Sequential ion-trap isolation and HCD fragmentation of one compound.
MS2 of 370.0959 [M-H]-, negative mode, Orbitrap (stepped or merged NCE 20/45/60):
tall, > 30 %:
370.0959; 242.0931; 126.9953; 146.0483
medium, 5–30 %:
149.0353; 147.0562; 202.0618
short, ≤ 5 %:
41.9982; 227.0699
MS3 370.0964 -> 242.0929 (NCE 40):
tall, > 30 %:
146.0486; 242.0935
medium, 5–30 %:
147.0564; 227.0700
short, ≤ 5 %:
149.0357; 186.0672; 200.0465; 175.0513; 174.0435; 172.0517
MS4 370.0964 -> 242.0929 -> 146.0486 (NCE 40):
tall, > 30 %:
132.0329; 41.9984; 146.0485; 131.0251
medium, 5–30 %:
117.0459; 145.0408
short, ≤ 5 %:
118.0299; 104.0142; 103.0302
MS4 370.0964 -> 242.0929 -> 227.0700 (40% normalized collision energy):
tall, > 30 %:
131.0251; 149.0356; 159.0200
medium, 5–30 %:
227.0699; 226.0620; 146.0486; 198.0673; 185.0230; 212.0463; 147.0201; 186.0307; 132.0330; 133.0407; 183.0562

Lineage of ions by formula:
C19H17ClN3O3- -(C6H5ClO)-> C13H12N3O2- -(C5H6NO)-> C8H6N2O-
C19H17ClN3O3- -(C6H5ClO)-> C13H12N3O2- -(CH3)-> C12H9N3O2-
formula: C19H18ClN3O3
smiles: Cn1c(=O)[nH]c2cc(C(=O)N3CCC(Oc4ccccc4Cl)C3)ccc21
